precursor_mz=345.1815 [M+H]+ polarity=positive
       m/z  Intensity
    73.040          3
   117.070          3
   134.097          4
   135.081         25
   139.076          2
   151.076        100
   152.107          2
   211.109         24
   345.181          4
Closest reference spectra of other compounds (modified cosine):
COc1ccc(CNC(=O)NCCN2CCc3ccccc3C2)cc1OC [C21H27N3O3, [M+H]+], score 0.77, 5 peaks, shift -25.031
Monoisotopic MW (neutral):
344.1736
Formula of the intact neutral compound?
C19H24N2O4
RDBE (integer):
9
Can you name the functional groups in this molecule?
alcohol; methoxy; urea; benzene ring
Proposed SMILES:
COc1ccc(CNC(=O)NC(C)(CO)c2ccccc2)cc1OC
Which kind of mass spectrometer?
Bruker timsTOF Pro 2
Collision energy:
20 eV
CCS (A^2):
178.7
